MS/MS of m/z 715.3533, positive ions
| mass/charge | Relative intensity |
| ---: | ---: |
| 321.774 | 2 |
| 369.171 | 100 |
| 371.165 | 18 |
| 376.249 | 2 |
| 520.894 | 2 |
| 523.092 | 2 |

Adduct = [2M+Na]+
Formula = C18H26N4OS
Instrument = Bruker timsTOF Pro 2
Collision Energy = 20 eV
Ccs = 261.8
